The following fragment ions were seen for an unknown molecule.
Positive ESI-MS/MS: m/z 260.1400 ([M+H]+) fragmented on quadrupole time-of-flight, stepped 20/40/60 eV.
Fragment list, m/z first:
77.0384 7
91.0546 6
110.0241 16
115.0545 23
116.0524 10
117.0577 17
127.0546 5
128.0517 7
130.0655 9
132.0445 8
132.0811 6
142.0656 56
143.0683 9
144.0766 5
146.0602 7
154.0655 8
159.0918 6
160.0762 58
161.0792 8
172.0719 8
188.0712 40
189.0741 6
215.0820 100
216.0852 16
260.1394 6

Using [M+H]+, the arithmetic 260.1400 - 1.0073 gives 259.1327 Da for M.
Neutral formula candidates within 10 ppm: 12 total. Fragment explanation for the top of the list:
C14H17N3O2 +2.5 ppm, 86%
C9H18ClN7 +5.8 ppm, 51%
C7H14FN9O +8.4 ppm, 77%
The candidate C14H17N3O2 wins on explained fragment intensity; error +2.5 ppm, RDBE 8.
Interpreting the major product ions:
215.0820 C12H11N2O2+, loss of dimethylamine or ethylamine (C2H7N)
160.0762 C10H10NO+, loss of C4H8N2O
117.0577 C8H7N+, loss of C6H11N2O2
115.0545 C9H7+, loss of C5H11N3O2
110.0241 C5H4NO2+, loss of C9H14N2
Interpreted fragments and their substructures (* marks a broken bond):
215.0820 *Cc1cccc(NC(=O)c2ncoc2C)c1
117.0577 *CNCc1cccc(*)c1
110.0241 *C(=O)c1ncoc1C
Confirmed: CCNCc1cccc(NC(=O)c2ncoc2C)c1 (C14H17N3O2).
Similar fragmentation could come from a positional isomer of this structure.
